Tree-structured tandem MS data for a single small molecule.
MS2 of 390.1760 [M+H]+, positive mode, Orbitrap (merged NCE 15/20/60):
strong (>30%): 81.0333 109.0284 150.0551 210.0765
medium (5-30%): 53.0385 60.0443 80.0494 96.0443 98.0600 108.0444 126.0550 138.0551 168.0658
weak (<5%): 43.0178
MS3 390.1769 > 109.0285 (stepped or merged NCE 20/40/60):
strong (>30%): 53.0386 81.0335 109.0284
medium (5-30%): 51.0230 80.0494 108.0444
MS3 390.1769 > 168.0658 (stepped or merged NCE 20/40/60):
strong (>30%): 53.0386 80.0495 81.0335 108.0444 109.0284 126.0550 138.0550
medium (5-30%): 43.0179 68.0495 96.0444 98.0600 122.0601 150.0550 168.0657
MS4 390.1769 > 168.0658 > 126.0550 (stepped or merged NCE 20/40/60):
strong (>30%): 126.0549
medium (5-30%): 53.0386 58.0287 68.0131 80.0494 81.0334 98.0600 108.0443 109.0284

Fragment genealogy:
C17H28NO9+ -(C11H23NO7)-> C6H5O2+
C17H28NO9+ -(C9H18O6)-> C8H10NO3+ -(C2H2O)-> C6H8NO2+
Question: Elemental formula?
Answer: C17H27NO9
Question: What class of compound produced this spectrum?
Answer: Carbohydrates and carbohydrate conjugates
Question: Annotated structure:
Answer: CC(=O)NC1C(OC(C)C)OC(COC(C)=O)C(OC(C)=O)C1OC(C)=O
